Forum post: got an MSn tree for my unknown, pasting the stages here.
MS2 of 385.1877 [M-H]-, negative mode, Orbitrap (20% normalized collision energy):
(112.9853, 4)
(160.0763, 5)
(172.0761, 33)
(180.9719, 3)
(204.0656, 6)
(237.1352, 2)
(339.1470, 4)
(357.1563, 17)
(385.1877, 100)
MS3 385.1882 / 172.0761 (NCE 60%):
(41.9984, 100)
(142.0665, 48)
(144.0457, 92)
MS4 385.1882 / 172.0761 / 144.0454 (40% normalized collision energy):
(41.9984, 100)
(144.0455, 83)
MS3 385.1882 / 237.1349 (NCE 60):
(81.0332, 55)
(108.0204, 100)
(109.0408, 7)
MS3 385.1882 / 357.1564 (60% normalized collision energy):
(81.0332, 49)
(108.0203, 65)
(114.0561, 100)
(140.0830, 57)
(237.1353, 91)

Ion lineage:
C20H25N4O4-, minus C9H15N3O3 gives C11H10NO-, minus C2H4 gives C9H6NO-
C20H25N4O4-, minus C9H8O2 gives C11H17N4O2-
C20H25N4O4-, minus C2H4 gives C18H21N4O4-
Assigned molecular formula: C20H26N4O4
Q: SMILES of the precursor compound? CCOc1ccccc1C(=O)N1CCCC1C(=O)Nc1cnn(CCOC)c1
